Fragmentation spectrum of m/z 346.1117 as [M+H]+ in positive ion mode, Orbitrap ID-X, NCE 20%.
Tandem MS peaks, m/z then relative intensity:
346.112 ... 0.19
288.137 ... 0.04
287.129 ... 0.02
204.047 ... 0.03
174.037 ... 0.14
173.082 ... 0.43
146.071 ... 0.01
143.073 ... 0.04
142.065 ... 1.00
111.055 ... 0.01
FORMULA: C19H15N5S
GROUPS: thioether; benzene ring; pyridine; imidazole
SMILES: c1(CSc2nnc3n(C)c4ccccc4n23)cnc2ccccc2c1
